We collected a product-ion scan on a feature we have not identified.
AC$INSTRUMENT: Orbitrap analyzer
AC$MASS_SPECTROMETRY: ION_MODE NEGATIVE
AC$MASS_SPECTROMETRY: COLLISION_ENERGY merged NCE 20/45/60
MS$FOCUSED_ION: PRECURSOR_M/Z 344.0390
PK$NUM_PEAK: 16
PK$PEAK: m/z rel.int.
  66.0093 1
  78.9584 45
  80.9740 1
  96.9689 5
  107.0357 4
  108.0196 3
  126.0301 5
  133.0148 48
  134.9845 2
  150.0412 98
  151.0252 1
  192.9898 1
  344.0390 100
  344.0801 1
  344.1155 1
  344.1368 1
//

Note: [M-H]- assumed; M = 344.0390 + 1.0073 = 345.0463 Da.
5 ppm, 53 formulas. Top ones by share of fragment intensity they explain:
C7H16ClF3N3O5P -1.6 ppm, 97%
C10H20NO6PS2 -2.0 ppm, 95%
C9H11ClF3N5O4 +3.2 ppm, 76%
C10H12N5O7P -3.4 ppm, 98%
With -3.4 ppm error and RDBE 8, C10H12N5O7P fits the fragments better than the alternatives.
What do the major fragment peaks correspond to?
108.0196 C4H2N3O-, loss of C6H9N2O6P
107.0357 C4H3N4-, loss of C6H8NO7P
96.9689 H2O4P-, loss of C10H9N5O3; dihydrogen phosphate
78.9584 O3P-, loss of C10H11N5O4; metaphosphate
Bond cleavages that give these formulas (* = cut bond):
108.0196 *C1=NC(N)=NC(=O)C1*
96.9689 *OP(=O)(O)O*
Structure: NC1=NC(=O)C2N=CN(C3OC4COP(=O)(O)OC4C3O)C2=N1 (C10H12N5O7P).
